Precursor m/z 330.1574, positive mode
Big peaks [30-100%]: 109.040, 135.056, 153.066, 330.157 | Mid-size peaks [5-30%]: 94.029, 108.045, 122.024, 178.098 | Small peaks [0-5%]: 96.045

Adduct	[M+H]+
Neutral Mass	329.1488
Formula	C16H19N5O3
Smiles	CNC(=O)c1cc(OC2CCN(C(=O)c3ccnn3C)C2)ccn1
Name	N-methyl-4-{[1-(1-methyl-1H-pyrazole-5-carbonyl)pyrrolidin-3-yl]oxy}pyridine-2-carboxamide
Instrument	Bruker timsTOF Pro 2
Collision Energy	stepped 20/40/60 eV
